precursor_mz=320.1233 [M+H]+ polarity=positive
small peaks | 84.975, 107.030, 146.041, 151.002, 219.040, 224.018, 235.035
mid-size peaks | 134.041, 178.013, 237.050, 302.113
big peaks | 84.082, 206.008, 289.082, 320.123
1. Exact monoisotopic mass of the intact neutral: 319.1155
2. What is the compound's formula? C16H18FN3OS
3. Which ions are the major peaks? 302.113 C16H17FN3S+; 289.082 C15H14FN2OS+; 237.050 C11H10FN2OS+; 235.035 C11H8FN2OS+; 224.018 C13H6NOS+; 206.008 C10H5FNOS+; 178.013 C9H5FNS+; 84.082 C5H10N+
4. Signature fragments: 84.082 = tetrahydropyridinium (piperidine type)
5. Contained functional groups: amide, secondary amine, benzene ring, piperidine, thiazole, aryl fluoride
6. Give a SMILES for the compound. CNC1CCCN(C(=O)c2csc(-c3ccccc3F)n2)C1
7. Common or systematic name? 1-[2-(2-fluorophenyl)-1,3-thiazole-4-carbonyl]-N-methylpiperidin-3-amine
8. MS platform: Bruker timsTOF Pro 2
9. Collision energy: 20/40/60 eV combined
10. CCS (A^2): 169.7
